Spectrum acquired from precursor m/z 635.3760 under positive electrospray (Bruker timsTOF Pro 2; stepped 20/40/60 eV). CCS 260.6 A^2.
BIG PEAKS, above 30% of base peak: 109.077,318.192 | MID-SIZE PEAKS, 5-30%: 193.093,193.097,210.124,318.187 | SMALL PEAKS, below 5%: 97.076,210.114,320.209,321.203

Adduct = [2M+H]+
Formula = C16H23N5O2
Fragments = 318.192 C16H24N5O2+, 210.124 C10H16N3O2+, 109.077 C6H9N2+
Rdbe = 8
Smiles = c12c(c(C(=O)NCc3c[nH]c(CC)n3)nn1C)CC(C)OC2C
